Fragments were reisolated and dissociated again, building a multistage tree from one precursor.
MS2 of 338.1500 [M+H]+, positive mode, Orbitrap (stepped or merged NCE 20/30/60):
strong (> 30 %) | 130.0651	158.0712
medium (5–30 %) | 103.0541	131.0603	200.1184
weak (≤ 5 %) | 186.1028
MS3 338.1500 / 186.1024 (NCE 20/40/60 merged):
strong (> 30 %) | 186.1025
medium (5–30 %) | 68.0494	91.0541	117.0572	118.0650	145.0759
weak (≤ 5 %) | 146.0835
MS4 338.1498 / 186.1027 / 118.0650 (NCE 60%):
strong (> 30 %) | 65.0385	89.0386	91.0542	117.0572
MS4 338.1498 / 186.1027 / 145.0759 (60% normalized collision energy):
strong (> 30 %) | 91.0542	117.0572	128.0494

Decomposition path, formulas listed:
C19H20N3O3+, minus C8H8O3 gives C11H12N3+, minus C2H3N gives C9H9N2+
formula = C19H19N3O3
smiles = c1ccc(OCc2cccnc2-c2ccnn2C(C)C)c(C=O)c1O
name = Voxelotor
